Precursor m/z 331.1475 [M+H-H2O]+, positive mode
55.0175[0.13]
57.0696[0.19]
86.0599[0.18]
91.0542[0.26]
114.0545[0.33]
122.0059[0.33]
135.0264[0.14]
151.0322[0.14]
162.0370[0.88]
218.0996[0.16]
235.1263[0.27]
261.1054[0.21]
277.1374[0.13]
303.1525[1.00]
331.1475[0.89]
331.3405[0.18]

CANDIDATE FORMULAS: C18H24N2O3S (+0.1 ppm), C16H26F2N2S2 (+0.7 ppm), C10H26ClFN6O2S (-0.8 ppm); 35 CHNOPSFCl formulas within 5 ppm
FORMULA: C18H24N2O3S
FRAGMENTS: 303.1525 C17H23N2OS+; 162.0370 C9H8NS+; 114.0545 C5H8NO2+
NEUTRAL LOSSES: CO (carbon monoxide) to 303.1525
NAME: 5-[(6-tert-butyl-3-cyano-4,5,6,7-tetrahydro-1-benzothiophen-2-yl)amino]-5-oxopentanoic acid
SMILES: CC(C)(C)C1CCc2c(sc(NC(=O)CCCC(=O)O)c2C#N)C1
INSTRUMENT: Orbitrap ID-X, MSn scans merged into one pseudo-MS2
COLLISION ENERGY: merged NCE 20/30/40/60
